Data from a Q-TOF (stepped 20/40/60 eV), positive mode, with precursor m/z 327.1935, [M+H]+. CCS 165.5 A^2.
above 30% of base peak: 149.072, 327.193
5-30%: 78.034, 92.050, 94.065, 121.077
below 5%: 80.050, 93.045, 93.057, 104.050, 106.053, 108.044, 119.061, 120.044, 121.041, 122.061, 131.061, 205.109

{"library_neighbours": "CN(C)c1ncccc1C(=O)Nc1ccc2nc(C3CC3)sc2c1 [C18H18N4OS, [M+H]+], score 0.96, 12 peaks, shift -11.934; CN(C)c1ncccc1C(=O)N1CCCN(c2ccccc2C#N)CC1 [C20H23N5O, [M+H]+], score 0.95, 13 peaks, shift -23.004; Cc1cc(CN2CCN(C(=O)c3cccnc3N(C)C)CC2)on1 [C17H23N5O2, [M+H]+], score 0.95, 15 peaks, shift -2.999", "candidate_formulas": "C9H24ClFN10 (+1.3 ppm), C17H22N6O (+2.2 ppm), C13H27FN2O6 (+2.8 ppm), C15H27N4O2P (-2.9 ppm), C12H28FN4O3P (-6.4 ppm); 33 CHNOPSFCl formulas within 10 ppm", "formula": "C17H22N6O", "smiles": "n1cccc(N2CCCN(C(=O)c3cccnc3N(C)C)CC2)n1"}
